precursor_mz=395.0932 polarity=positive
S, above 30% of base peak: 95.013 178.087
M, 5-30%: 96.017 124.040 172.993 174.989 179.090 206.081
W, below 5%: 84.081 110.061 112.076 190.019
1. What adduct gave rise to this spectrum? [M+H]+
2. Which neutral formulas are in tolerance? C20H15ClF4N2 (-0.2 ppm), C19H20Cl2N2O3 (+2.1 ppm), C15H24Cl2F3O2P (+4.1 ppm); 201 CHNOPSFCl formulas within 10 ppm
3. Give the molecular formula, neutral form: C19H20Cl2N2O3
4. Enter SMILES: O=C(NCCc1ccc(Cl)cc1Cl)C1CCN(C(=O)c2ccco2)CC1
5. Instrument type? Bruker timsTOF Pro 2
6. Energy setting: 40 eV
7. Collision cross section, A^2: 182.0
